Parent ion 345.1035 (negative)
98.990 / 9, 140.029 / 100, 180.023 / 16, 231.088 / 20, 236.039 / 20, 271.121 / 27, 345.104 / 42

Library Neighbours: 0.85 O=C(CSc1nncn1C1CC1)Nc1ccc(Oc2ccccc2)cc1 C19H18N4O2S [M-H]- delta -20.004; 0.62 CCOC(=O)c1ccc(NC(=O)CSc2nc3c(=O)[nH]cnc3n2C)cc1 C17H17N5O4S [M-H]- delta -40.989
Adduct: [M-H]-
Candidate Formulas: C11H22O12 (-1.0 ppm), C18H19ClF4 (-1.1 ppm), C16H18N4O3S (+2.4 ppm), C18H19ClN2O3 (+6.8 ppm); 89 CHNOPSFCl formulas within 10 ppm
Formula: C16H18N4O3S
Precursor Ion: C16H17N4O3S-
Fragments: 236.039 C11H10NO3S-, 180.023 C7H6N3OS-, 140.029 C5H6N3S-
Name: N-(3,4-dihydro-2H-1,5-benzodioxepin-7-yl)-2-{[4-(prop-2-en-1-yl)-4H-1,2,4-triazol-3-yl]sulfanyl}acetamide
Smiles: C=CCn1cnnc1SCC(=O)Nc1ccc2c(c1)OCCCO2
Instrument: Bruker timsTOF Pro 2
Collision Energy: 20 eV
Ccs: 183.0
